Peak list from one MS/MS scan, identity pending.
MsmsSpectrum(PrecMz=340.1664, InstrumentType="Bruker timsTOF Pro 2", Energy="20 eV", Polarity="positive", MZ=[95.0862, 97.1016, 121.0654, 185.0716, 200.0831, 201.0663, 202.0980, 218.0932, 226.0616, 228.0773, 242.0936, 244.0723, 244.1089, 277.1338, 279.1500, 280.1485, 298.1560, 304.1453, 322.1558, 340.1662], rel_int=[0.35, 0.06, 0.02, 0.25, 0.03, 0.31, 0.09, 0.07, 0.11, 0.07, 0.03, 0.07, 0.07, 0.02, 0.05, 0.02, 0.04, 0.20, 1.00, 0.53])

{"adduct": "[M+H]+", "formula": "C19H21N3O3", "smiles": "O=C(CC1=CCCCC1)NCc1cccc(-n2ccc(C(=O)O)n2)c1"}
